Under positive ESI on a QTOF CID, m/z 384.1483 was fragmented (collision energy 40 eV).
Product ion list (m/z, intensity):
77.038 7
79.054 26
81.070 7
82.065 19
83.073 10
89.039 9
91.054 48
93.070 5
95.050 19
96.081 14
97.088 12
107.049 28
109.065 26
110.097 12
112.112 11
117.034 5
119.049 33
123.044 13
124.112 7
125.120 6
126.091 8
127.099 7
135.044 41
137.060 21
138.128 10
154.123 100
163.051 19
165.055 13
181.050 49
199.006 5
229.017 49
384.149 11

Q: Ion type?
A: [M+H]+
Q: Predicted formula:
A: C18H25NO6S
Q: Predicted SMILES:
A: COc1ccc(CC(=O)O)cc1S(=O)(=O)N1CCC2(CCOCC2)CC1
